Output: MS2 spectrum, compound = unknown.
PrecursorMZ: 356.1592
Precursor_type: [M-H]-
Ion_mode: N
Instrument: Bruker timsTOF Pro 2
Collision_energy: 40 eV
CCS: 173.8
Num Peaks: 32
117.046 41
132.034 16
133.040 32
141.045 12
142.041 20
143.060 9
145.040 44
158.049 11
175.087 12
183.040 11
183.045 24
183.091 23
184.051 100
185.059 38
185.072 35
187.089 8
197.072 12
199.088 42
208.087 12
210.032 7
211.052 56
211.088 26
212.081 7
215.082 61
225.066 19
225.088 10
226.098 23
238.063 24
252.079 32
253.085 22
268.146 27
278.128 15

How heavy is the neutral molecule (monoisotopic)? 357.1664. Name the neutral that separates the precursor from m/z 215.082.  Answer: C5H10F3N. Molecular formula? C17H22F3N3O2. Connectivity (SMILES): CC1CN(CC(=O)N(CC(F)(F)F)C(C)C)c2ccccc2NC1=O.
